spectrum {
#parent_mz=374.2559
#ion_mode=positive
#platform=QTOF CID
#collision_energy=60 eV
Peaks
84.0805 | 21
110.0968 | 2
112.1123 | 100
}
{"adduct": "[M+H]+", "candidate_formulas": "C18H36N3O3P (-2.2 ppm), C20H31N5O2 (+2.3 ppm), C14H33F2N5O4 (-3.9 ppm), C17H32F5N3 (-8.1 ppm); 20 CHNOPSFCl formulas within 10 ppm", "formula": "C20H31N5O2", "precursor_ion": "C20H32N5O2+", "fragments": "112.1123 C7H14N+, 84.0805 C5H10N+", "smiles": "n1c(C2CN(C(=O)C3CCCCN3CC)CCO2)ccnc1N1CCCC1"}
